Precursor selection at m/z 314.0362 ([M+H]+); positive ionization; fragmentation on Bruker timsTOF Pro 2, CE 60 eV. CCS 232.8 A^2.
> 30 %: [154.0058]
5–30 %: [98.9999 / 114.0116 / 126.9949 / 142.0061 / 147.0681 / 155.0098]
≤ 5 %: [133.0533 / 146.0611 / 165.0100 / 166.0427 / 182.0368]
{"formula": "C12H12ClN3O3S", "groups": "aniline nitrogen, sulfonamide, benzene ring, imidazole, aryl chloride", "smiles": "CC1CN(S(=O)(=O)c2c[nH]cn2)c2cccc(Cl)c2O1"}
